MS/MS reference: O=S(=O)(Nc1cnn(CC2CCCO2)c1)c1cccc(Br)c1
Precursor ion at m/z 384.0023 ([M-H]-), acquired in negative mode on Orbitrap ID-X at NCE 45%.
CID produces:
63.962: 0.03 = O2S-
78.918: 0.88 = Br-
143.042: 0.11
170.945: 0.02
218.911: 1.00 = C6H4BrO2S-
298.936: 0.09
384.002: 0.11 = C14H15BrN3O3S-
